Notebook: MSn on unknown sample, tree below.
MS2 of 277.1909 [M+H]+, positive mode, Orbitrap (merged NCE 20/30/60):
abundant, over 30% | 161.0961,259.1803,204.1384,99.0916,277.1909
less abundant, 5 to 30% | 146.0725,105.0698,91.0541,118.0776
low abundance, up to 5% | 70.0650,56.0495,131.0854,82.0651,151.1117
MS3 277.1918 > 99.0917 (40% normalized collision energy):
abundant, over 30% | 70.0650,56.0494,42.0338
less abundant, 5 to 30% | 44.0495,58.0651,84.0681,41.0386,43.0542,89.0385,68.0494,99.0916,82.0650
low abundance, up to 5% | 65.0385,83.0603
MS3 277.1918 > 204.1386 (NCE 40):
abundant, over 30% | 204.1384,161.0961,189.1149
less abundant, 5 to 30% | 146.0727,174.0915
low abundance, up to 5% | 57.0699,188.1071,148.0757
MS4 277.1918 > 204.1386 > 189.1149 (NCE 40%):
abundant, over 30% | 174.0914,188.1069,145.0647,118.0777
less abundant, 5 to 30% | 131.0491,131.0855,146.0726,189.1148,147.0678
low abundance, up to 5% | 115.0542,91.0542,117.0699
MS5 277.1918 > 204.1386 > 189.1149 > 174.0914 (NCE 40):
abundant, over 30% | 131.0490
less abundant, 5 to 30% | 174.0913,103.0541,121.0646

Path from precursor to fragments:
C16H25N2O2+ -(C11H14O2)-> C5H11N2+
C16H25N2O2+ -(C3H7NO)-> C13H18NO+ -(CH3)-> C12H15NO+ -(CH3)-> C11H12NO+
Formula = C16H24N2O2
Smiles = CC(C)(C)c1ccc(C(=O)N2CCNCC(O)C2)cc1
